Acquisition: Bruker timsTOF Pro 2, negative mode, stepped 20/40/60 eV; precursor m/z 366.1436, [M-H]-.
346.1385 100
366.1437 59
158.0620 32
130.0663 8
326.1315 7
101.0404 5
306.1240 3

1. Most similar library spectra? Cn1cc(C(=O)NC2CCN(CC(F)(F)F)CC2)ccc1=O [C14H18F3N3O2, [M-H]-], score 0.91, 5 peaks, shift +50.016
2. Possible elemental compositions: C18H20F3N3O2 (+0.3 ppm), C12H22FN5O7 (+1.5 ppm), C13H23F2N5O3S (+5.2 ppm), C13H26F4NO4P (-7.3 ppm), C13H27ClN5O3P (-8.5 ppm); 74 CHNOPSFCl formulas within 10 ppm
3. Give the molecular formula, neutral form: C18H20F3N3O2
4. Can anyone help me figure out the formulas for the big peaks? 346.1385 C18H18F2N3O2-, 326.1315 C18H17FN3O2-, 130.0663 C9H8N-
5. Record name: 2-methyl-1-oxo-N-[1-(2,2,2-trifluoroethyl)piperidin-3-yl]-1,2-dihydroisoquinoline-4-carboxamide
6. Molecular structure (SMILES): Cn1cc(C(=O)NC2CCCN(CC(F)(F)F)C2)c2ccccc2c1=O
